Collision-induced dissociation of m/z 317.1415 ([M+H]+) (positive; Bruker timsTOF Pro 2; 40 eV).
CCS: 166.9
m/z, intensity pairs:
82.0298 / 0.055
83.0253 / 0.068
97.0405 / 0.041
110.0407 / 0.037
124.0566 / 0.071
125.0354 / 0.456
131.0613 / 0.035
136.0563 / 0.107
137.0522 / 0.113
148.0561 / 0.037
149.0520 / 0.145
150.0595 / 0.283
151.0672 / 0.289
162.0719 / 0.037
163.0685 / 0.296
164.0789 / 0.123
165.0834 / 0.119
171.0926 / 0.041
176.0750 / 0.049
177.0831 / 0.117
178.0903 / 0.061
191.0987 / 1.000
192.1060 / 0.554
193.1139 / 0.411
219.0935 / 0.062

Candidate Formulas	C9H17FN10S (-0.1 ppm), C16H17FN4O2 (+2.1 ppm), C12H26Cl2N2O3 (+6.9 ppm), C13H27ClFO3P (-8.9 ppm), C14H16F4N4 (+9.9 ppm); 47 CHNOPSFCl formulas within 10 ppm
Formula	C16H17FN4O2
Fragments	193.1139 C11H14FN2+; 192.1060 C11H13FN2+; 191.0987 C11H12FN2+; 163.0685 C9H8FN2+; 151.0672 C8H8FN2+; 150.0595 C8H7FN2+; 149.0520 C8H6FN2+; 125.0354 C5H5N2O2+
Name	1-(4-cyclopropyl-7-fluoro-1,2,3,4-tetrahydroquinoxalin-1-yl)-2-(5-methyl-1,3,4-oxadiazol-2-yl)ethan-1-one
Smiles	C(C(=O)N1CCN(C2CC2)c2ccc(F)cc21)c1nnc(C)o1
